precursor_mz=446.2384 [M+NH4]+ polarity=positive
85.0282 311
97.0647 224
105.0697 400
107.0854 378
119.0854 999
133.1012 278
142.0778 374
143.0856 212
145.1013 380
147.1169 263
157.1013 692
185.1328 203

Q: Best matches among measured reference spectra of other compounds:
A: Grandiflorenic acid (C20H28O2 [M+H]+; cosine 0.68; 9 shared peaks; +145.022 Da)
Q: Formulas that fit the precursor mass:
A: C21H32O9 (-0.1 ppm), C15H30F6N4OS (+0.3 ppm), C25H33ClN2S (-1.7 ppm); 63 CHNOPSFCl formulas within 5 ppm
Q: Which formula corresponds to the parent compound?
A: C21H32O9
Q: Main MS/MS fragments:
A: 157.1013 C12H13+, 145.1013 C11H13+, 142.0778 C11H10+, 133.1012 C10H13+, 119.0854 C9H11+, 107.0854 C8H11+, 105.0697 C8H9+, 85.0282 C4H5O2+
Q: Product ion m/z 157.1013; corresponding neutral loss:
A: C9H23NO9
Q: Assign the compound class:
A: Terpene glycosides
Q: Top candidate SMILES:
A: C=CC1(C)CC(O)C2C(C)C(=O)OC2C1C(C)=COC1OC(CO)C(O)C(O)C1O
Q: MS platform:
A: Orbitrap ID-X
Q: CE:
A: NCE 60
